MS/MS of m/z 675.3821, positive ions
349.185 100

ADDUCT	[2M+Na]+
FORMULA	C15H26N4O4
INSTRUMENT	Bruker timsTOF Pro 2
COLLISION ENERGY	20 eV
CCS	276.1
